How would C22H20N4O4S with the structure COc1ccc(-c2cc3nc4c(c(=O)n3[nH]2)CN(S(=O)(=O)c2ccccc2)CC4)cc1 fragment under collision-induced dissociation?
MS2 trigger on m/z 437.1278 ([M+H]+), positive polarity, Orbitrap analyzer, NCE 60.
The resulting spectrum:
mz 96.0438 intens 56
mz 173.0704 intens 82
mz 214.0970 intens 21 C12H12N3O+
mz 225.0893 intens 28
mz 226.0967 intens 34 C13H12N3O+
mz 239.0943 intens 23
mz 240.1125 intens 106 C14H14N3O+
mz 253.0840 intens 37
mz 267.0995 intens 116
mz 268.1077 intens 1000 C15H14N3O2+
mz 269.1150 intens 46
mz 280.1072 intens 37 C16H14N3O2+
mz 295.1187 intens 123 C16H15N4O2+
